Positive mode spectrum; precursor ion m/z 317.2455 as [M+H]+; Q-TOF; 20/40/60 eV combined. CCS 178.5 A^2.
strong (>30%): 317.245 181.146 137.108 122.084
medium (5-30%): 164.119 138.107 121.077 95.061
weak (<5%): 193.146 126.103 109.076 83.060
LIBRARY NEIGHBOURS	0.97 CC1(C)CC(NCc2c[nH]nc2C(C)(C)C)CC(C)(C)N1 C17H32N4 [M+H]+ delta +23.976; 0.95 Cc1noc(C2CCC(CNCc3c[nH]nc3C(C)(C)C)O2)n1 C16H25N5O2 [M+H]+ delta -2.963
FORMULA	C17H28N6
FRAGMENTS	181.146 C9H17N4+; 137.108 C8H13N2+; 122.084 C7H10N2+
SMILES	CC(C)(C)c1n[nH]cc1CNC1CCc2nc(C(C)C)nn2C1
NAME	N-[(3-tert-butyl-1H-pyrazol-4-yl)methyl]-2-(propan-2-yl)-5H,6H,7H,8H-[1,2,4]triazolo[1,5-a]pyridin-6-amine
